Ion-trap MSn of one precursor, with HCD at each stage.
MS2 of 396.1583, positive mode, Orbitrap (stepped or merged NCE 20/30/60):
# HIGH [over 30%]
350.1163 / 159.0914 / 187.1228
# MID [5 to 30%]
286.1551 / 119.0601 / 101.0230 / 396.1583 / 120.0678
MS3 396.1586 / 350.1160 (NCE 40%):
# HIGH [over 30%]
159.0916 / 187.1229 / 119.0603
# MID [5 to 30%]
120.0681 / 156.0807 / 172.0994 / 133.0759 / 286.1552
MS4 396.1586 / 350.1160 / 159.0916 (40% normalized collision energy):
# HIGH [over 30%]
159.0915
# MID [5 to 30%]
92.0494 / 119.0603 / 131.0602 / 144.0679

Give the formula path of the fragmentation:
C18H26N3O5S+, minus C2H6O gives C16H20N3O4S+, minus C6H9NO4S gives C10H11N2+
adduct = [M+H]+
formula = C18H25N3O5S
smiles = N1(C2CCN(C(=O)CCC(=O)OCC)CC2)c2ccccc2N(C)S1(=O)=O
